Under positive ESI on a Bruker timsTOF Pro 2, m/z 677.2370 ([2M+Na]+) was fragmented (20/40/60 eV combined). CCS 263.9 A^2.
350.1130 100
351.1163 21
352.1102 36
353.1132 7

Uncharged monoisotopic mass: 327.1237
Formula: C16H22ClNO4
Can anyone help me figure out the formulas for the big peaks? 350.1130 C16H22ClNNaO4+
